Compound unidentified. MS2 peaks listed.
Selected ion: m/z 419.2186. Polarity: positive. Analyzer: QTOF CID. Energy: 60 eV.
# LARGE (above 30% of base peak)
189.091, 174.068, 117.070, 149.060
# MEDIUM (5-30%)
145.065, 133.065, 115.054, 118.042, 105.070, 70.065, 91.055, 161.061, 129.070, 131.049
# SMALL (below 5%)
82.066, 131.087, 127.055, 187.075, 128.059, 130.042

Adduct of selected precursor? [M+H]+
Assign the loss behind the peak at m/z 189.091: C10H18N2O4
Signature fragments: 91.055 = benzyl/tropylium, 70.065 = pyrrolinium (proline/pyrrolidine immonium)
Elemental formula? C22H30N2O6
Degree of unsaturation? 9
Canonical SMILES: CC(C)(C)OC(=O)N1CC(OCC(=O)N2CCCC2c2cccc3c2OCCO3)C1
